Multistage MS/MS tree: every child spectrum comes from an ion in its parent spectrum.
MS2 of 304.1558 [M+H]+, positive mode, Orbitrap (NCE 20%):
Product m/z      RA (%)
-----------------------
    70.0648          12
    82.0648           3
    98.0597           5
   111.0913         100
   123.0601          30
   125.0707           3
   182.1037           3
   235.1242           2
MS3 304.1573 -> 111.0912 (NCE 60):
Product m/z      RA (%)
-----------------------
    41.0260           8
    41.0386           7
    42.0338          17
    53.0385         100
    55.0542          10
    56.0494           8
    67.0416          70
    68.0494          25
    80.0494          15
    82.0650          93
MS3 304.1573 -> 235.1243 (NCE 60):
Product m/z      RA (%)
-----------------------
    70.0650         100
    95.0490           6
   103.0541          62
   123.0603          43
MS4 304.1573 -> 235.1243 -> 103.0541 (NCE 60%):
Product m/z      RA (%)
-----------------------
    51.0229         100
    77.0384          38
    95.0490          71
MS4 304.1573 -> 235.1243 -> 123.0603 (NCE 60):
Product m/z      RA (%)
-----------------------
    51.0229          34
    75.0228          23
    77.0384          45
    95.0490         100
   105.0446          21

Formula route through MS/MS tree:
C15H19FN5O+ -(C9H8FN3O)-> C6H11N2+
Composition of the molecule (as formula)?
C15H18FN5O
Best-matching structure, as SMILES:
CC(NC(=O)C1CCNc2c1nnn2C)c1ccc(F)cc1
